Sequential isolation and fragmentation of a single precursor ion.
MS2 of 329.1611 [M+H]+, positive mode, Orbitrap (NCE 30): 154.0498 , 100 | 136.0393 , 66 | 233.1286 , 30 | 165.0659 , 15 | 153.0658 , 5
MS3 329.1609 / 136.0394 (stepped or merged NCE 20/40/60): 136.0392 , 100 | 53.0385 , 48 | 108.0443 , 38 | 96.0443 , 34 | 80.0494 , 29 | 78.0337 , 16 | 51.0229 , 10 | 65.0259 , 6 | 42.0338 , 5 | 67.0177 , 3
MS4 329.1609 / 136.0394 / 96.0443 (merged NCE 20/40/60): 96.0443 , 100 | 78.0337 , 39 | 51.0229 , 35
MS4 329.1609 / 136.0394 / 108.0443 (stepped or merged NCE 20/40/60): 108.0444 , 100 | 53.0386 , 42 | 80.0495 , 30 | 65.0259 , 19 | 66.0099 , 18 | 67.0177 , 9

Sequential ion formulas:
C17H21N4O3+, minus C10H15N3O gives C7H6NO2+, minus C2O gives C5H6NO+
C17H21N4O3+, minus C10H15N3O gives C7H6NO2+, minus CO gives C6H6NO+
State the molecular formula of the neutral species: C17H20N4O3
Putative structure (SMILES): Cn1cccc(C(=O)N2CCC(COc3ncccn3)CC2)c1=O
